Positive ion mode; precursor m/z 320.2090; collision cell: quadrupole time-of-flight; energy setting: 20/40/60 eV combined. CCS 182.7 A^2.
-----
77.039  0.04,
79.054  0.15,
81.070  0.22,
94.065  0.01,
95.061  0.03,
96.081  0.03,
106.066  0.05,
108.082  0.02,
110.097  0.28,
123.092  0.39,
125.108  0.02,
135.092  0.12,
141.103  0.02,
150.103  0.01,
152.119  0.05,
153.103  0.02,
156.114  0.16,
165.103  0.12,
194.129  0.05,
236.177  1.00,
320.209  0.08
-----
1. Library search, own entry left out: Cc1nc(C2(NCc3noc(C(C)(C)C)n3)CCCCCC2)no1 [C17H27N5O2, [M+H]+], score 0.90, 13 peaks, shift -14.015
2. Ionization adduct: [M+H]+
3. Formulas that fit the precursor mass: C14H30N3O3P (-2.4 ppm), C16H25N5O2 (+2.8 ppm), C16H33NOS2 (+4.3 ppm), C11H25F4N5O (+6.9 ppm); 12 CHNOPSFCl formulas within 10 ppm
4. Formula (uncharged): C16H25N5O2
5. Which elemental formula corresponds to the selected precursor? C16H26N5O2+
6. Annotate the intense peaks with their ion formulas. 236.177 C13H22N3O+; 123.092 C7H11N2+; 110.097 C7H12N+
7. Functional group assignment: secondary amine
8. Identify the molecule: N-[(5-tert-butyl-1,2,4-oxadiazol-3-yl)methyl]-1-(5-methyl-1,2,4-oxadiazol-3-yl)cyclohexan-1-amine
9. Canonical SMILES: c1(C2(NCc3noc(C(C)(C)C)n3)CCCCC2)noc(C)n1
